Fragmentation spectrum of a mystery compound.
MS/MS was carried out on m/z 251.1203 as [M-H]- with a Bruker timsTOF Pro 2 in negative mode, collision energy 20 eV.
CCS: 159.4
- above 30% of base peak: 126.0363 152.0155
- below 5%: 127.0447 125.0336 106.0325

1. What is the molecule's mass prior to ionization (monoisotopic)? 252.1274
2. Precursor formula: C13H16FN2O2-
3. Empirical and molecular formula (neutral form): C13H17FN2O2
4. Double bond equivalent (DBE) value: 6
5. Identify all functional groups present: alcohol; benzene ring; aryl fluoride
6. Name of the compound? 1-[(6-fluoro-1,3-benzoxazol-2-yl)amino]-2,3-dimethylbutan-2-ol
7. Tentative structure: CC(C)C(C)(O)CNc1nc2ccc(F)cc2o1
